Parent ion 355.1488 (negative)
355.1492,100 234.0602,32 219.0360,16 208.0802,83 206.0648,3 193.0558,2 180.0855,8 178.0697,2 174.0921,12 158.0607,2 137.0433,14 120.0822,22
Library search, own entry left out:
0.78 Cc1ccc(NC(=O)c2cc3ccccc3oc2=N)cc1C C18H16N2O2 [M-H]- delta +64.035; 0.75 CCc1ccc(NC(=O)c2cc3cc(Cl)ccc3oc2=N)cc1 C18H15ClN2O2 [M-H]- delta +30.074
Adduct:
[M-H]-
Neutral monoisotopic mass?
356.1558
Formulas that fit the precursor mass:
C12H26ClFN6OS (-0.2 ppm), C20H24N2O2S (+0.6 ppm), C15H19F3N6O (-3.3 ppm); 69 CHNOPSFCl formulas within 10 ppm
What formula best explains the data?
C20H24N2O2S
Structure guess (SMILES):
Cc1ccc(C)c(NC(=O)CN(C)C(=O)c2csc3c2CCCC3)c1
Instrument:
Bruker timsTOF Pro 2
Collision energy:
20/40/60 eV combined
Collision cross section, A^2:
191.5
